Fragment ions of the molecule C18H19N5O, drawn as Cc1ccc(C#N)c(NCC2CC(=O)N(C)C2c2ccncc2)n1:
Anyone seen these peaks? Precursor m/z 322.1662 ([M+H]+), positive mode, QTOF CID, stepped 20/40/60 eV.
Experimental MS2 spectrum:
80.0494, 233 "C5H6N+"
110.0604, 105 "C6H8NO+"
130.0656, 283 "C9H8N+"
146.0704, 273 "C8H8N3+"
161.1077, 100 "C10H13N2+"
189.1025, 339 "C11H13N2O+"
322.1668, 999 "C18H20N5O+"
CCS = 181.1
